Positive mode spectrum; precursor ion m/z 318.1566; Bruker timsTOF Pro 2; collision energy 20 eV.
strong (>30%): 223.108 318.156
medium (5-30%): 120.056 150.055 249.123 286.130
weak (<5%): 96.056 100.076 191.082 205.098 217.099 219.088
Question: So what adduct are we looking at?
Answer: [M+H]+
Question: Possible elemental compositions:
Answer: C15H19N5O3 (+1.7 ppm), C14H24ClN3O3 (-4.1 ppm), C13H16FN9 (-6.1 ppm), C9H24ClN5O5 (+8.6 ppm); 31 CHNOPSFCl formulas within 10 ppm
Question: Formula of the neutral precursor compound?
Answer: C15H19N5O3
Question: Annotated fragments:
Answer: 286.130 C14H16N5O2+, 249.123 C13H17N2O3+, 223.108 C11H15N2O3+, 150.055 C8H8NO2+, 120.056 C6H6N3+
Question: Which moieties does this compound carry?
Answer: amide; methoxy; pyrrolidine
Question: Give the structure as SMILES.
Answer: COC1CC(c2ncn[nH]2)N(C(=O)c2coc(CC3CC3)n2)C1
